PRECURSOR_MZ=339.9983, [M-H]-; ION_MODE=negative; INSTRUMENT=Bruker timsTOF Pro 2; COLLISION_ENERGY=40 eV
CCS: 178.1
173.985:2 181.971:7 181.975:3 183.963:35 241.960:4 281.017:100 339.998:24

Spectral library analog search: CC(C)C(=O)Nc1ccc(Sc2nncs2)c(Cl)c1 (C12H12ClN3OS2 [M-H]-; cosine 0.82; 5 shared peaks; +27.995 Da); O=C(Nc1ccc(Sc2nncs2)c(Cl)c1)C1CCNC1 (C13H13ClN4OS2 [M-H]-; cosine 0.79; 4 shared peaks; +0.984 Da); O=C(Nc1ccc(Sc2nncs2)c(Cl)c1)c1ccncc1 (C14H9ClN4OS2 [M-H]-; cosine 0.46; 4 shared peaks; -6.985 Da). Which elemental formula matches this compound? C13H12ClN3O2S2. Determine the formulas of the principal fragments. 241.960 C8H5ClN3S2-; 183.963 C7H3ClNOS-. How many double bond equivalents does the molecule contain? 9. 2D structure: O=C(Nc1ccc(Sc2nncs2)c(Cl)c1)C1CCCO1.
